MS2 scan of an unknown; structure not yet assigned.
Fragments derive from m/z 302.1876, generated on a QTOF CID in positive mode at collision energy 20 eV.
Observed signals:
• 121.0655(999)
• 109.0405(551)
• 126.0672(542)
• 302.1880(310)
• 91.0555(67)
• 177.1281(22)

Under [M+H]+, neutral M equals 302.1876 - 1.0073 = 301.1803 Da.
Mass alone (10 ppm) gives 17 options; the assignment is C17H23N3O2, error +4.3 ppm, RDBE 8.
Fragment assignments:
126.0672 C5H8N3O+, loss of C12H16O
121.0655 C8H9O+, loss of C9H15N3O
109.0405 C5H5N2O+, loss of C12H19NO
91.0555 C7H7+, loss of C10H17N3O2; benzyl/tropylium
Observed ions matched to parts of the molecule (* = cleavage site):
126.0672 *NC(=O)c1cnn(C)c1
121.0655 *Cc1ccccc1OC
109.0405 *C(=O)c1cnn(C)c1
91.0555 *Cc1ccccc1*
What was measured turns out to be CC(C)C(Cc1ccccc1OC)NC(=O)c1cnn(C)c1, i.e. C17H23N3O2.
